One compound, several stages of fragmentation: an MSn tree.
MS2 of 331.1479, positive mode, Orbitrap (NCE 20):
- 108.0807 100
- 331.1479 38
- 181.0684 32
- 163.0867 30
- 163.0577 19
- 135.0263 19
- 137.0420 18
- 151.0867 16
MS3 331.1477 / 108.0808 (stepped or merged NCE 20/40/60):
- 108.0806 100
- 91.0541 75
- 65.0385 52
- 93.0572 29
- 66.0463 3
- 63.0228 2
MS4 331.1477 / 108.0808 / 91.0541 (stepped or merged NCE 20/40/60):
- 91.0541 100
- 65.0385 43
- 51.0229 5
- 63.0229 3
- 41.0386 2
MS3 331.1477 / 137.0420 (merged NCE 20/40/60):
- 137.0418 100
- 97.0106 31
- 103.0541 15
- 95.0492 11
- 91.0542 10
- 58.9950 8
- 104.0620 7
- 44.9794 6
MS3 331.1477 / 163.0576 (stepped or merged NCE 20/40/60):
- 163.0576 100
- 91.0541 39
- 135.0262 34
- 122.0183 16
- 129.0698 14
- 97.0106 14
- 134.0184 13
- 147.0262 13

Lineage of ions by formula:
C18H23N2O2S+, minus C11H13NO2S gives C7H10N+, minus H3N gives C7H7+
C18H23N2O2S+, minus C10H14N2O2 gives C8H9S+
C18H23N2O2S+, minus C8H12N2O2 gives C10H11S+
{"adduct": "[M+H]+", "formula": "C18H22N2O2S", "smiles": "Cc1ccccc1NC(=O)NCC1(c2cccs2)CCOCC1"}
